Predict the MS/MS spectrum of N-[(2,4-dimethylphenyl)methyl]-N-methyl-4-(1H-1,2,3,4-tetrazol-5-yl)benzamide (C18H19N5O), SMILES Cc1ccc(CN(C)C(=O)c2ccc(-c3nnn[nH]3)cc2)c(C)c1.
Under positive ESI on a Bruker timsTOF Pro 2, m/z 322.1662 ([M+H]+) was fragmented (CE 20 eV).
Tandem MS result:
<m_z>119.0861 134.0966 145.0404 173.0462 265.1348 294.1609 322.1681</m_z>
<i>100 6 10 19 4 10 3</i>
<ion>"C9H11+" "C9H12N+" "" "C8H5N4O+" "" "" "C18H20N5O+"</ion>
